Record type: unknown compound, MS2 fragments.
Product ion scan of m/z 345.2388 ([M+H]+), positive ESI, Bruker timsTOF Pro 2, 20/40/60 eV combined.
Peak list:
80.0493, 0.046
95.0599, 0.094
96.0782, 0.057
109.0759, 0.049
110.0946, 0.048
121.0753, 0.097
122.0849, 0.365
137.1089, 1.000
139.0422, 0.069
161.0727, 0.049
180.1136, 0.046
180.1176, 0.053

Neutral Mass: 344.2325
Precursor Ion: C18H29N6O+
Fragments: 137.1089 C8H13N2+; 122.0849 C7H10N2+; 121.0753 C7H9N2+
Formula: C18H28N6O
Rdbe: 8
Smiles: CN1C(=O)CC(CNCc2c[nH]nc2C(C)(C)C)C1c1cnn(C)c1
